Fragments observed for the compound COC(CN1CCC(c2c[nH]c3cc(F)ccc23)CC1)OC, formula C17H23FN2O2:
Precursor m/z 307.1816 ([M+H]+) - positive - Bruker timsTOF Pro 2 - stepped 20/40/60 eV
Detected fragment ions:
82.0661	20	C5H8N+
88.0765	187	C4H10NO+
114.0921	81	C6H12NO+
133.0456	97	C9H6F+
140.1079	21	C8H14NO+
146.0533	22	C10H7F+
148.0568	50	C9H7FN+
160.0569	144	C10H7FN+
172.0568	26	C11H7FN+
173.0637	22	C11H8FN+
188.0879	52	C12H11FN+
275.1571	999	C16H20FN2O+
307.1821	109	C17H24FN2O2+
